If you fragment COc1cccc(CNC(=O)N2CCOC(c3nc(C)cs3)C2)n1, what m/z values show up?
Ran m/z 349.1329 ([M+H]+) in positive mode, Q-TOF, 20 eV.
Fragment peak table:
* 165.067 <100> (C8H9N2O2+)
* 185.075 <52> (C8H13N2OS+)
* 122.060 <10> (C7H8NO+)
* 349.134 <7> (C16H21N4O3S+)
* 114.038 <6> (C5H8NS+)
CCS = 175.6
